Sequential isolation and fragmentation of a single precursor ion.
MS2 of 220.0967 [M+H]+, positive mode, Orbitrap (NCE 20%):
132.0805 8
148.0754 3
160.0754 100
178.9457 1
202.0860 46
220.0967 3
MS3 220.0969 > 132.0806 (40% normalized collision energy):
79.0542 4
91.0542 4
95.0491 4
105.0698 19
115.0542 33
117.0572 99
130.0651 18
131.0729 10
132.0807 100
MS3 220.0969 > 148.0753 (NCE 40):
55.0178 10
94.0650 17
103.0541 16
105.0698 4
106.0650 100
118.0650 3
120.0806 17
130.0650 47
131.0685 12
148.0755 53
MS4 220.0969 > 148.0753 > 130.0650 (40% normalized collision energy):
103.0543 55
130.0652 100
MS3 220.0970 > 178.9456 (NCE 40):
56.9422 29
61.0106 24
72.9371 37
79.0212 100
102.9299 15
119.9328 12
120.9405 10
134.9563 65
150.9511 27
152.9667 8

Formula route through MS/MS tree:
C12H14NO3+ -(C3H4O3)-> C9H10N+
C12H14NO3+ -(C3H4O2)-> C9H10NO+ -(H2O)-> C9H8N+
Assigned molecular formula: C12H13NO3
2D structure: O=C(O)CCN1C(=O)CCc2ccccc21
Give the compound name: 3-(2-oxo-1,2,3,4-tetrahydroquinolin-1-yl)propanoic acid
